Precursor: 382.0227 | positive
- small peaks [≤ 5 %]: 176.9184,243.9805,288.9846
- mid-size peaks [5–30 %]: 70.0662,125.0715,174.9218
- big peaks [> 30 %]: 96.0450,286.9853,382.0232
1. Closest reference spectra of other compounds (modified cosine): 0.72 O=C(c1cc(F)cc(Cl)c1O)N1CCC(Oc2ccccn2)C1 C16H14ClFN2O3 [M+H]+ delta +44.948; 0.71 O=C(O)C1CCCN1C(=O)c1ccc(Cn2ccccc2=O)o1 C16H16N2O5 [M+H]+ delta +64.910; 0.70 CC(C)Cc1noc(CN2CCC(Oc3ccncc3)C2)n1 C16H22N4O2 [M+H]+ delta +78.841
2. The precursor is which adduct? [M+H]+
3. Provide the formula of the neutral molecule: C15H16BrN3O2S
4. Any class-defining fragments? 70.0662 = pyrrolinium (proline/pyrrolidine immonium)
5. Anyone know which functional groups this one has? urea, pyridine, pyrrolidine, thiophene, aryl bromide
6. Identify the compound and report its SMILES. O=C(NCc1cc(Br)cs1)N1CCC(Oc2ccncc2)C1
7. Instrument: Bruker timsTOF Pro 2
8. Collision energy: 20 eV
9. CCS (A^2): 171.8
